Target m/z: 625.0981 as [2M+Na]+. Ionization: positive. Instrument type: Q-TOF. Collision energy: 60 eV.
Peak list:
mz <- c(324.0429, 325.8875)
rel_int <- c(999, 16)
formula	C13H16ClNO3S
fragments	324.0429 C13H16ClNNaO3S+
rdbe	6
